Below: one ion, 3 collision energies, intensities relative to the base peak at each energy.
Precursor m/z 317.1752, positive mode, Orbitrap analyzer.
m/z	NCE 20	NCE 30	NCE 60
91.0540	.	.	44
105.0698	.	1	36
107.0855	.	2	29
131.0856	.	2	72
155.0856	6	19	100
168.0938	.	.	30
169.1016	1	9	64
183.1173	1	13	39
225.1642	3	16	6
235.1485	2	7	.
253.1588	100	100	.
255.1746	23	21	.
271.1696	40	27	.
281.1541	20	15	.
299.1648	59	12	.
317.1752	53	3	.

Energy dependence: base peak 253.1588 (C18H21O+) at low CE -> 155.0856 (C12H11+) at high CE.
In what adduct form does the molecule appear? [M+H]+
Determine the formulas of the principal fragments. 299.1648 C19H23O3+; 281.1541 C19H21O2+; 271.1696 C18H23O2+; 255.1746 C18H23O+; 253.1588 C18H21O+; 225.1642 C17H21+; 183.1173 C14H15+; 169.1016 C13H13+
Suggest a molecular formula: C19H24O4
Enter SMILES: C=CC1(C)C=C2C(=O)OC(=O)C3=C(CCCC3(C)C)C2(O)CC1
